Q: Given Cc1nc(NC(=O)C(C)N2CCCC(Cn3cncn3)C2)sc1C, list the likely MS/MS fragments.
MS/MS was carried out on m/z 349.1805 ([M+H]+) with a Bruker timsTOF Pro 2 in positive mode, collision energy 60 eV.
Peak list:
(70.0650,61.6)
(72.0808,11.7)
(79.0542,15.3)
(81.0699,23.1)
(82.0651,19.5)
(94.0652,5.5)
(96.0811,18.0)
(109.0887,5.3)
(122.0970,5.6)
(124.1126,100.0)
(129.0482,5.6)
(136.0874,7.2)
(166.1339,8.4)
(193.1451,60.2)
Collision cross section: 183.7
